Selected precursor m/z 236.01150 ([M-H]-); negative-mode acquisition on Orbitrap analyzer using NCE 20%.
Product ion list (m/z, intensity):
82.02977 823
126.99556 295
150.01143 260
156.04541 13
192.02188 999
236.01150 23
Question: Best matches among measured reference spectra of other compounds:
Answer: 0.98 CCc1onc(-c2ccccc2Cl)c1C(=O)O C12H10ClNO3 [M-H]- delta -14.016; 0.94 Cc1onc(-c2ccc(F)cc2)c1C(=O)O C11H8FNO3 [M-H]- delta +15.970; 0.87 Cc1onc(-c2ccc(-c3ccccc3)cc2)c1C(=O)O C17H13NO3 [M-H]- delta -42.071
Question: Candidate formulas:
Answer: C9H10ClF2NS (-1.2 ppm), C11H8ClNO3 (-2.1 ppm), C5H8F4NO3P (+4.2 ppm); 9 CHNOPSFCl formulas within 5 ppm
Question: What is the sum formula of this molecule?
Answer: C11H8ClNO3
Question: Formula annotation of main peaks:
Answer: 192.02188 C10H7ClNO-, 150.01143 C8H5ClN-, 82.02977 C4H4NO-
Question: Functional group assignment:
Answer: carboxylic acid, benzene ring, aryl chloride
Question: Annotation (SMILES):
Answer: Cc1onc(-c2ccccc2Cl)c1C(=O)O
